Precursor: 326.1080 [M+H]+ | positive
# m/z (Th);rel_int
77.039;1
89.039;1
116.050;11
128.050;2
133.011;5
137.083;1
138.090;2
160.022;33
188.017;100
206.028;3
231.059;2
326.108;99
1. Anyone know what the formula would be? C16H15N5OS
2. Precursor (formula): C16H16N5OS+
3. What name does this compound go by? 4-{3-methyl-5H,6H,7H,8H-[1,2,4]triazolo[4,3-a]pyrazine-7-carbonyl}-2-phenyl-1,3-thiazole
4. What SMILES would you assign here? c1(-c2nc(C(=O)N3CCn4c(C)nnc4C3)cs2)ccccc1
5. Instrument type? Bruker timsTOF Pro 2
6. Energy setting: 20/40/60 eV combined
7. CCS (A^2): 180.6
